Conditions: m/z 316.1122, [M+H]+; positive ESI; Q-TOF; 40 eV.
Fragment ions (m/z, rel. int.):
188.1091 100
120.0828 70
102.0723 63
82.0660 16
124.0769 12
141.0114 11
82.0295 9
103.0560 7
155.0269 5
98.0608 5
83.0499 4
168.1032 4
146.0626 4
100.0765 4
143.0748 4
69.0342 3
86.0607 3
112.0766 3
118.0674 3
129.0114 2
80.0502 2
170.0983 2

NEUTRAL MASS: 315.1037
FORMULA: C15H19ClFNO3
SMILES: O=C(CCCOc1ccccc1Cl)N1CC(F)CC1CO
NAME: 4-(2-chlorophenoxy)-1-[4-fluoro-2-(hydroxymethyl)pyrrolidin-1-yl]butan-1-one
